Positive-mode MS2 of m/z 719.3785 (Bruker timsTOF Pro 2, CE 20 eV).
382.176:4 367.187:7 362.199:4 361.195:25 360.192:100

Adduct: [2M+H]+
Formula: C19H25N3O4
Precursor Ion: C38H51N6O8+
Fragments: 360.192 C19H26N3O4+
Rdbe: 9
